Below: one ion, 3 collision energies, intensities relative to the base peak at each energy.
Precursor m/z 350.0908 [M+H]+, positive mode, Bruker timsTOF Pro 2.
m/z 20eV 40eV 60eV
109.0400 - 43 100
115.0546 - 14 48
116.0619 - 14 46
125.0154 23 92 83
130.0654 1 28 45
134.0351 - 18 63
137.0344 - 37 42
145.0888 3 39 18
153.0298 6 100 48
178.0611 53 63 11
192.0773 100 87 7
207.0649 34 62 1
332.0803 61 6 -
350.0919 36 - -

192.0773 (C9H10N3O2+) is most intense at low collision energy but is overtaken by 109.0400 (C5H5N2O+) at high collision energy.
{"formula": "C16H16ClN3O4", "smiles": "Cn1ncc(C(=O)O)c1C(=O)N1CCOC(c2ccc(Cl)cc2)C1", "name": "5-[2-(4-chlorophenyl)morpholine-4-carbonyl]-1-methyl-1H-pyrazole-4-carboxylic acid"}
